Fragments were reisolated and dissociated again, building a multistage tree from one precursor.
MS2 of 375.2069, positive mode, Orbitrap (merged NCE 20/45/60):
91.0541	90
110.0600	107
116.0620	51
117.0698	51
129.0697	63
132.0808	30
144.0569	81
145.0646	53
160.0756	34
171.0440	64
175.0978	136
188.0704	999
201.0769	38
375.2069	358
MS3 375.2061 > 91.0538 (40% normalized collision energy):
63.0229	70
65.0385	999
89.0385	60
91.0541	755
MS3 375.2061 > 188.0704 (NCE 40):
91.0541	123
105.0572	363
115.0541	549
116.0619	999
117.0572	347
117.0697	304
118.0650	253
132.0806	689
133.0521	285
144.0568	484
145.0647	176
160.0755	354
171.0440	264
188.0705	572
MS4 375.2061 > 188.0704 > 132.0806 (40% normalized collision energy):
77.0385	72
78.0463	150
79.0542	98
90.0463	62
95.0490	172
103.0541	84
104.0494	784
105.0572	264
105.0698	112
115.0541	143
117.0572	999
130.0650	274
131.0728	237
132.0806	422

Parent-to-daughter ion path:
C24H27N2O2+ -(C17H20N2O2)-> C7H7+
C24H27N2O2+ -(C13H17N)-> C11H10NO2+ -(C2O2)-> C9H10N+
Give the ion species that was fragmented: [M+H]+. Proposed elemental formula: C24H26N2O2. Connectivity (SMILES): O=C1CCCc2cc(C(=O)N3CC(c4ccccc4)C4CCCC43)ccc2N1.
